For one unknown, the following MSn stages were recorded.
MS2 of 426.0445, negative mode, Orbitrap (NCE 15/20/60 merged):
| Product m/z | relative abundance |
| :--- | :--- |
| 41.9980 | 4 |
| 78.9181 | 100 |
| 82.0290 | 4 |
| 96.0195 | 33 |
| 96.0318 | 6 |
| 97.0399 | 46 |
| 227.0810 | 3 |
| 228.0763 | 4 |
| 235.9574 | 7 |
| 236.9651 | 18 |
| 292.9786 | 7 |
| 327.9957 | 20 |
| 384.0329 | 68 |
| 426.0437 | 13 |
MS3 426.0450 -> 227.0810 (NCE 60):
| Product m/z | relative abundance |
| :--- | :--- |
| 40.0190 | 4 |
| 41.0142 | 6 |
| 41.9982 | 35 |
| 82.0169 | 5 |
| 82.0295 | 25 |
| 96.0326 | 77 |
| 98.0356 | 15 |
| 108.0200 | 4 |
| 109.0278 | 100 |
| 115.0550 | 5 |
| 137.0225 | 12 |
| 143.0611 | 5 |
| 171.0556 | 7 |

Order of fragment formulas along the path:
C20H17BrN3O3- -(C7H6BrNO)-> C13H11N2O2-
Anyone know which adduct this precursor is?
[M-H]-
Molecular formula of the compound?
C20H18BrN3O3
In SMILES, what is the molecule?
Cc1cc(NC(=O)C(Cc2ccccc2)NC(=O)c2cccc(Br)c2)no1
